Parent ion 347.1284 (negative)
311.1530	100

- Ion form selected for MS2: [M+Cl]-
- Which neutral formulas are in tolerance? C10H20N10S (-1.0 ppm), C17H20N4O2 (+1.2 ppm), C17H28OS2 (+2.7 ppm), C9H24N6O4S (+3.3 ppm), C15H25N2O3P (-4.1 ppm); 15 CHNOPSFCl formulas within 5 ppm
- Which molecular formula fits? C17H20N4O2
- Output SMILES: CNC(=O)c1cccc(C(=O)N2CCCCC2c2ccn[nH]2)c1
- MS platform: Orbitrap ID-X
- Which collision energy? NCE 20%
